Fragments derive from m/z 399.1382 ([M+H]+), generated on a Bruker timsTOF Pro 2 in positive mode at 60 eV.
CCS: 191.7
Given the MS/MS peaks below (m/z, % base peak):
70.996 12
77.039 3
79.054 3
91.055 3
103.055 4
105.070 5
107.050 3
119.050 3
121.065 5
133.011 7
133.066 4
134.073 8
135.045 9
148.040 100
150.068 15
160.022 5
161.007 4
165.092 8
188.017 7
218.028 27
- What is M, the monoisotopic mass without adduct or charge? 398.1300
- Elemental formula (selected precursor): C21H23N2O4S+
- Which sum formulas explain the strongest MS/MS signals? 218.028 C11H8NO2S+; 165.092 C10H13O2+; 150.068 C9H10O2+; 135.045 C8H7O2+; 134.073 C9H10O+
- What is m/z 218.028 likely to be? C11H8NO2S+
- Neutral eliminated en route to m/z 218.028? C10H15NO2
- Do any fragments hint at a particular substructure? 121.065 = methoxybenzyl; 107.050 = hydroxybenzyl
- Elemental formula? C21H22N2O4S
- Rings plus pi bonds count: 12
- Structural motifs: methoxy; secondary amine; benzene ring; thiazole
- Structure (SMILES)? COc1ccc(CCNCc2csc(-c3ccc4c(c3)OCO4)n2)cc1OC
